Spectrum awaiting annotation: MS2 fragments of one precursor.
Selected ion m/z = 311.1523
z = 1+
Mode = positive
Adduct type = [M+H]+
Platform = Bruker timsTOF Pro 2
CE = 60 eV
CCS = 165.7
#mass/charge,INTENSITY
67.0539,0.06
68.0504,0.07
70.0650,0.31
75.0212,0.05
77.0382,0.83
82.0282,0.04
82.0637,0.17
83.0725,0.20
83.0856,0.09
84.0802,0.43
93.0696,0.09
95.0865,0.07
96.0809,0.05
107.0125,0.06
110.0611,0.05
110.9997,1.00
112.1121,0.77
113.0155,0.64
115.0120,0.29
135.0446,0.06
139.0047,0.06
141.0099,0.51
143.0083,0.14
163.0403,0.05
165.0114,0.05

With [M+H]+ as the ion type, we get M = 311.1523 - 1.0073 = 310.1450.
31 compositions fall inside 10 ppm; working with C16H23ClN2O2 (+0.7 ppm; RDBE 6).
Going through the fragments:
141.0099 C7H6ClO+, loss of C9H18N2O
113.0155 C6H6Cl+, loss of C10H18N2O2
112.1121 C7H14N+, loss of C9H10ClNO2
110.9997 C6H4Cl+, loss of C10H20N2O2
77.0382 C6H5+, loss of C10H19ClN2O2; phenyl
Q: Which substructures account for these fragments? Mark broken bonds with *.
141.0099 *COc1ccccc1Cl
113.0155 *c1ccccc1Cl
110.9997 *c1ccccc1Cl
77.0382 *c1ccccc1*
On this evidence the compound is 1-[3-(1-aminoethyl)piperidin-1-yl]-3-(2-chlorophenoxy)propan-1-one (C16H23ClN2O2), SMILES C1CC(C(C)N)CN(C(=O)CCOc2ccccc2Cl)C1.
